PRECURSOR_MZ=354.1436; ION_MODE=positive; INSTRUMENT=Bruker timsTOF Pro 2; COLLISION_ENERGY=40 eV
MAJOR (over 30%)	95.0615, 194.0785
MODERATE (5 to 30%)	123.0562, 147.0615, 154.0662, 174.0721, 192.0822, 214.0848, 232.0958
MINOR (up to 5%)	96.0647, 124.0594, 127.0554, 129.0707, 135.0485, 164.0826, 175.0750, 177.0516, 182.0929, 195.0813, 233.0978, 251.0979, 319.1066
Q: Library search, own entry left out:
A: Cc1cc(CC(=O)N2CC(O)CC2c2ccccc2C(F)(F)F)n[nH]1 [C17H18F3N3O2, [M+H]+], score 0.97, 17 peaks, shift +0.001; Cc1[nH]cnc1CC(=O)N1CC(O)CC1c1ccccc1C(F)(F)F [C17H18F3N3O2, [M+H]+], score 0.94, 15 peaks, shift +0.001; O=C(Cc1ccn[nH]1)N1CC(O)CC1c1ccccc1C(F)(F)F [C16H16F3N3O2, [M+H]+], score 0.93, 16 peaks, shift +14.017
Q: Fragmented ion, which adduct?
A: [M+H]+
Q: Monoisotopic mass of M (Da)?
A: 353.1351
Q: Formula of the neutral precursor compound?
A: C17H18F3N3O2
Q: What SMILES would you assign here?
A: Cn1ccc(CC(=O)N2CC(O)CC2c2ccccc2C(F)(F)F)n1
